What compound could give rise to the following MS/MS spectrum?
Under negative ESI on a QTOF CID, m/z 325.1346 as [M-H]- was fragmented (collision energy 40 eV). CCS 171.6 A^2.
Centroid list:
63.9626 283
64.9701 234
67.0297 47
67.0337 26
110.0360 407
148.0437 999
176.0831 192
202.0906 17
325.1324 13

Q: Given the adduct [M-H]-, what is the neutral mass? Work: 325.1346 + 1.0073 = 326.1419 Da.
Tolerance 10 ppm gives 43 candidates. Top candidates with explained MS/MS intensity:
C14H22N4O3S +1.9 ppm, 100%
C12H27N2O4PS -3.2 ppm, 100%
C13H27ClN2O3S -3.7 ppm, 100%
Parsimony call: C14H22N4O3S (+1.9 ppm, RDBE 6) beats C12H27N2O4PS, which covers the fragments equally but needs more heteroatom kinds.
Which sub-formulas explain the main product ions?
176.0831 C9H10N3O-, loss of C5H11NO2S
148.0437 C5H10NO2S-, loss of C9H11N3O
110.0360 C4H4N3O-, loss of C10H17NO2S
67.0297 C3H3N2-, loss of C11H18N2O3S
64.9701 HO2S-, loss of C14H20N4O
63.9626 O2S-, loss of C14H21N4O
Our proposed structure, O=C(c1cc[nH]n1)N1CCCC(S(=O)(=O)NC2CCCC2)C1, matches the formula C14H22N4O3S.
